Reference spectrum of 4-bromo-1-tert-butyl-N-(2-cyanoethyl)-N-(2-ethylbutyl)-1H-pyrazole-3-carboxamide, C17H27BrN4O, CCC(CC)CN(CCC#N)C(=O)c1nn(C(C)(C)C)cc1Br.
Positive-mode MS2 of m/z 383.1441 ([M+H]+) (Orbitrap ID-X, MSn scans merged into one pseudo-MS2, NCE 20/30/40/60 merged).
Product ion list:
large: m/z 327.0820 [C13H20BrN4O+] 242.9877 [C7H8BrN4O+] 172.9345 [C4H2BrN2O+] 155.1542 [C9H19N2+] 66.0100
medium: m/z 228.9974 [C8H10BrN2O+] 189.9610 117.9286 116.9334 85.1011 [C6H13+] 66.0212 [C3H2N2+] 57.0698 [C4H9+] 43.0542 [C3H7+]
